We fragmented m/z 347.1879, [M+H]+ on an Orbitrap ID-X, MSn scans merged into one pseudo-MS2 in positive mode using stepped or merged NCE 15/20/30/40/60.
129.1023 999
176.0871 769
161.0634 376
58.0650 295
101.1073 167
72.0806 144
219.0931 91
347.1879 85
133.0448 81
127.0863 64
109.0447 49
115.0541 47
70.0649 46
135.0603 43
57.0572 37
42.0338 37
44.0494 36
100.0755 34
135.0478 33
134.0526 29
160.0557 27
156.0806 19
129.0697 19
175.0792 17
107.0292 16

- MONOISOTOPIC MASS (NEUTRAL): 346.1805
- Elemental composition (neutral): C18H23FN4O2
- Identify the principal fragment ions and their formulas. 176.0871 C11H11FN+, 161.0634 C10H8FN+, 129.1023 C6H13N2O+
- Any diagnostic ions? 109.0447 = fluorobenzyl
- Molecular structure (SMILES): CC1CN(C(=O)NCCc2cn(C)c3cc(F)ccc23)CC(=O)N1C
